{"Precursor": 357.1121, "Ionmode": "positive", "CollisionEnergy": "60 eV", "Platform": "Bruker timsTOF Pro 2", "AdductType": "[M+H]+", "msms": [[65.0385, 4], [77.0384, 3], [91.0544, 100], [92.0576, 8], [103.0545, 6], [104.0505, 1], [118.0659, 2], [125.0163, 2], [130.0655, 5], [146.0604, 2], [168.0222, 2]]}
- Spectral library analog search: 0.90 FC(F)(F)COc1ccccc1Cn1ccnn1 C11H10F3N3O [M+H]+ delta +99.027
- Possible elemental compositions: C8H17F5N6O2S (-1.6 ppm), C18H17ClN4O2 (+2.3 ppm), C13H15ClF2N8 (-7.9 ppm); 111 CHNOPSFCl formulas within 10 ppm
- So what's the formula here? C18H17ClN4O2
- Do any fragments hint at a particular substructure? 125.0163 = chlorobenzyl, 91.0544 = benzyl/tropylium, 77.0384 = phenyl
- Please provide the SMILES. COc1cc(Cl)c(C)cc1NC(=O)c1cn(Cc2ccccc2)nn1
- What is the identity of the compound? 1-benzyl-N-(4-chloro-2-methoxy-5-methylphenyl)-1H-1,2,3-triazole-4-carboxamide
